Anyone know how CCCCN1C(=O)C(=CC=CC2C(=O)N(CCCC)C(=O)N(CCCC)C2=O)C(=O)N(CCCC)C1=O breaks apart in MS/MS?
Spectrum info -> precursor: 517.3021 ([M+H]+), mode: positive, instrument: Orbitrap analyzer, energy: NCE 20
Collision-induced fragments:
253.1548 21 C13H21N2O3+
265.1548 75 C14H21N2O3+
277.1549 999 C15H21N2O3+
517.3017 52 C27H41N4O6+
